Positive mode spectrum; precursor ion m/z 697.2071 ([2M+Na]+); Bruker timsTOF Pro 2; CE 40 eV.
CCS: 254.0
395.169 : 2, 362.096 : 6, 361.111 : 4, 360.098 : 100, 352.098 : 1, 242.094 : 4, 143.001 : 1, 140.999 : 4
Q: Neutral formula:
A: C15H19N3O4S
Q: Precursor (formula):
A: C30H38N6NaO8S2+
Q: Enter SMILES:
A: Cc1c(C(=O)NCCc2ccco2)cnn1C1CCS(=O)(=O)C1
Q: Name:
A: 1-(1,1-dioxo-1lambda6-thiolan-3-yl)-N-[2-(furan-2-yl)ethyl]-5-methyl-1H-pyrazole-4-carboxamide
